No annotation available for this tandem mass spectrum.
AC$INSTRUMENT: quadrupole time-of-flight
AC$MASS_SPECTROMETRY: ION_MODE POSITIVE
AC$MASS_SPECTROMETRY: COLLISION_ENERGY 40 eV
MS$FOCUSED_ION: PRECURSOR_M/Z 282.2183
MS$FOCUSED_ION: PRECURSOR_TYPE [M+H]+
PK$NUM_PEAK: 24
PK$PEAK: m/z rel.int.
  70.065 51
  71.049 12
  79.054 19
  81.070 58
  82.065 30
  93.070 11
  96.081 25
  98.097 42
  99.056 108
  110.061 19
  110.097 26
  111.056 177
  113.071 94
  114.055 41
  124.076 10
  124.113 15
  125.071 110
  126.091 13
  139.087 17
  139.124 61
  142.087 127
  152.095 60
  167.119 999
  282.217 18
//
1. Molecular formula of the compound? C15H27N3O2
2. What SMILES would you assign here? COC1CCN(C(=O)N2CCC3CCC(C2)N3C)CC1
